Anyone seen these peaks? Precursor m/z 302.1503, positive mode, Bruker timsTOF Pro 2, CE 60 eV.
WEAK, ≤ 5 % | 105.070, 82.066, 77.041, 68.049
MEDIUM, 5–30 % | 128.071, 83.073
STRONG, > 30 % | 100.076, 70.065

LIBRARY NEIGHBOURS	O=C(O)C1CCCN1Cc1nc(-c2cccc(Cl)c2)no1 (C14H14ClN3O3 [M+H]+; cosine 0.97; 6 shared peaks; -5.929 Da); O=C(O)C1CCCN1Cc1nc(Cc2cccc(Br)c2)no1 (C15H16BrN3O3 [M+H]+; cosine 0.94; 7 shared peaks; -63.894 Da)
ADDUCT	[M+H]+
NEUTRAL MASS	301.1426
FORMULA	C16H19N3O3
SMILES	c1(CN2CCCC2C(=O)O)nc(Cc2ccccc2C)no1
